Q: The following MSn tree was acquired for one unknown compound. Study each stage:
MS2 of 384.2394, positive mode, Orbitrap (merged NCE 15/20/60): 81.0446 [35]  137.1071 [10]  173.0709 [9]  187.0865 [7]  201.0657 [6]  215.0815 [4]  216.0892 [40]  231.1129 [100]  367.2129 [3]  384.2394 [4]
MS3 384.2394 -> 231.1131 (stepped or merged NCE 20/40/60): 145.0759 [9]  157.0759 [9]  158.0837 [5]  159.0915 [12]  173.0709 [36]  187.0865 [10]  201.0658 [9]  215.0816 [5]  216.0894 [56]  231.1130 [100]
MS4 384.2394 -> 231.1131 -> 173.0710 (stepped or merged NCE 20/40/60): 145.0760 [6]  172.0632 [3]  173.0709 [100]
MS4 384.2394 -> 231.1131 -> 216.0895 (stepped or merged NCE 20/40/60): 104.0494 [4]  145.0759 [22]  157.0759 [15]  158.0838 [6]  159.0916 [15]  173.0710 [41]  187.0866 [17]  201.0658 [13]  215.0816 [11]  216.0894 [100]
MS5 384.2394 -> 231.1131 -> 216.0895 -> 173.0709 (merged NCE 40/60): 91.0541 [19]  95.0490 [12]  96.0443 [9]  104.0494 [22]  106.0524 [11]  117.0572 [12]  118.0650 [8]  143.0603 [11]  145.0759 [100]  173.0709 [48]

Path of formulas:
C21H30N5O2+ -(C8H15N3)-> C13H15N2O2+ -(C3H6O)-> C10H9N2O+
C21H30N5O2+ -(C8H15N3)-> C13H15N2O2+ -(CH3)-> C12H12N2O2+ -(C2H3O)-> C10H9N2O+
Q: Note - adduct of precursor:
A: [M+H]+
Q: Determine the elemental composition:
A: C21H29N5O2
Q: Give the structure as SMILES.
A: COc1cc(OC)cc(C(NCc2cnn(C(C)(C)C)c2)c2nccn2C)c1
